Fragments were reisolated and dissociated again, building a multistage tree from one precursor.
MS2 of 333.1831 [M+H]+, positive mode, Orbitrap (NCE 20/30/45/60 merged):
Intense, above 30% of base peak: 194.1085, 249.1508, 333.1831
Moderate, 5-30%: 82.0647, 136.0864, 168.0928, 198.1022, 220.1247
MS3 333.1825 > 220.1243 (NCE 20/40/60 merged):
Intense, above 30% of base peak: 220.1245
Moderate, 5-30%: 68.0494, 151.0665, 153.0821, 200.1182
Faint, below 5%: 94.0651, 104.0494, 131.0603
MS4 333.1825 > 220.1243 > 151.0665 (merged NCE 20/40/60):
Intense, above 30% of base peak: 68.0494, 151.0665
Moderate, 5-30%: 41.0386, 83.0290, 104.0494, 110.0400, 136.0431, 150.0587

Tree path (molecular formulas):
C16H22FN6O+ -(C4H7N3O)-> C12H15FN3+ -(C4H7N)-> C8H8FN2+
- Formula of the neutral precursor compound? C16H21FN6O
- Substance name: 2-cyclopropyl-5-fluoro-4-methyl-6-{4-[(5-methyl-1,3,4-oxadiazol-2-yl)methyl]piperazin-1-yl}pyrimidine
- Please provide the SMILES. Cc1nnc(CN2CCN(c3nc(C4CC4)nc(C)c3F)CC2)o1
